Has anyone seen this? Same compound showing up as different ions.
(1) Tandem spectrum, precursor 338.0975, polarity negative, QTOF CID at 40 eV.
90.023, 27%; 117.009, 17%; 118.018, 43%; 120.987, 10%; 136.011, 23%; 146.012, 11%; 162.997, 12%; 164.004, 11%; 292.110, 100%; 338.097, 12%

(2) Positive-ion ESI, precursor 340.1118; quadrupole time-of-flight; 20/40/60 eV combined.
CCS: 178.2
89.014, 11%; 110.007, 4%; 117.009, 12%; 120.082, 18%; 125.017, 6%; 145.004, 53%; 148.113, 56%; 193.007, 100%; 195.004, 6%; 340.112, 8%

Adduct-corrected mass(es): 339.1048 from 338.0975 as [M-H]-; 339.1045 from 340.1118 as [M+H]+.
1. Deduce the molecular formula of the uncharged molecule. C18H17N3O2S
2. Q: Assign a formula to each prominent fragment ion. from the [M+H]+ precursor, 193.007 C8H5N2O2S+, 148.113 C10H14N+, 145.004 C7HN2O2+, 120.082 C8H10N+, 117.009 C6HN2O+
3. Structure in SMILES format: CSc1[nH]c(=O)c(C(=O)N2CCCc3cc(C)ccc32)cc1C#N
